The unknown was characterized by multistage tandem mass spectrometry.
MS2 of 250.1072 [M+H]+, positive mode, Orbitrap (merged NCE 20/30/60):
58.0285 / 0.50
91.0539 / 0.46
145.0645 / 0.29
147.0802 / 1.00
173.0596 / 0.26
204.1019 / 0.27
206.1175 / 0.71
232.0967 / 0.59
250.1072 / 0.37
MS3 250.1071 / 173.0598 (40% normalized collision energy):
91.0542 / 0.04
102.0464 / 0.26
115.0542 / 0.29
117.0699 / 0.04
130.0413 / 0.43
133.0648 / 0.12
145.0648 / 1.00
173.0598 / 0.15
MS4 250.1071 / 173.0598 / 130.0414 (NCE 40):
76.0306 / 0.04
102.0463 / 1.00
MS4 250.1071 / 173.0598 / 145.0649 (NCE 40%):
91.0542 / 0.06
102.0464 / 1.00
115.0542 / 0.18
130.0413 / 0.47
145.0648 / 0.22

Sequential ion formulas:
C13H16NO4+, minus C2H7NO2 gives C11H9O2+, minus C2H3O gives C9H6O+
C13H16NO4+, minus C2H7NO2 gives C11H9O2+, minus CO gives C10H9O+
Determine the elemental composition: C13H15NO4. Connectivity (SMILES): COc1ccc(C2C(C(=O)O)CC(=O)N2C)cc1.
